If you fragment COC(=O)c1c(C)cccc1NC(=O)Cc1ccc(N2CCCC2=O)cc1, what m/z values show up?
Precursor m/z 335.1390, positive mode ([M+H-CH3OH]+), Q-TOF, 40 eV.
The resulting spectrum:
106.066 (11), 131.086 (7), 146.097 (2), 174.092 (100)
